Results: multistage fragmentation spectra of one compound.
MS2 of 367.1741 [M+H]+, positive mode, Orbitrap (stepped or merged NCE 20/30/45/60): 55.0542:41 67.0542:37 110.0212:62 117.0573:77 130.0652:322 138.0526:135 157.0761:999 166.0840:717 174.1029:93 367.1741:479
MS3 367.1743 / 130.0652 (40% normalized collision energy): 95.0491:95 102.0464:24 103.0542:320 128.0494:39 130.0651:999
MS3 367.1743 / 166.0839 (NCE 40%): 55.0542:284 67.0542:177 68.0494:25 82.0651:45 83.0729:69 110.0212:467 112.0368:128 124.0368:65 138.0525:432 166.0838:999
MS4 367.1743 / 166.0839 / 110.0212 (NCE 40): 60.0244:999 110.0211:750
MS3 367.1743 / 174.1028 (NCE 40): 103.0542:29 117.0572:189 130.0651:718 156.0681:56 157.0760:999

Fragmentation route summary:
C18H22F3N4O+, minus C9H14F3N3O gives C9H8N+
C18H22F3N4O+, minus C11H11N3O gives C7H11F3N+, minus C4H8 gives C3H3F3N+
C18H22F3N4O+, minus C8H10F3NO gives C10H12N3+
FORMULA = C18H21F3N4O
SMILES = O=C(NCc1ccccc1-n1cccn1)C1CCCN(CC(F)(F)F)C1
